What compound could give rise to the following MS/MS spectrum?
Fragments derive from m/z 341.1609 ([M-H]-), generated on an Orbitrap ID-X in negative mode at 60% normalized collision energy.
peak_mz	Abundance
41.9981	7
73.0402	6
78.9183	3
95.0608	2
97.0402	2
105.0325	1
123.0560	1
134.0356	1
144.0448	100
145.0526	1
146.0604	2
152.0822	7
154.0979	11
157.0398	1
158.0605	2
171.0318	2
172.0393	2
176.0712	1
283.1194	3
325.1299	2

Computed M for [M-H]-: 341.1609 + 1.0073 = 342.1682
Against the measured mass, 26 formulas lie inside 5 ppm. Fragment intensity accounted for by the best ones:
C12H23N8O2P +0.1 ppm, 97%
C11H19FN10O2 +1.5 ppm, 97%
C18H22N4O3 -3.0 ppm, 98%
C11H22N10OS -5.0 ppm, 97%
Note: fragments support C18H22N4O3 best. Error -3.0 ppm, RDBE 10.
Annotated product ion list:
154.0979 C7H12N3O-, loss of C11H9NO2
152.0822 C7H10N3O-, loss of C11H11NO2
144.0448 C9H6NO-, loss of C9H15N3O2
73.0402 C2H5N2O-, loss of C16H16N2O2
41.9981 CNO-, loss of C17H21N3O2; cyanate
Fragmentation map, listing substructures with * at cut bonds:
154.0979 *N1CCC2C(C1)NC(=O)N2C
152.0822 *N1CCC2C(C1)NC(=O)N2C
144.0448 *c1c[nH]c2ccc(OC)cc12
73.0402 *NC(=O)N(*)C
Correct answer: C1CC2C(CN1C(=O)Cc1c[nH]c3ccc(OC)cc13)NC(=O)N2C with formula C18H22N4O3
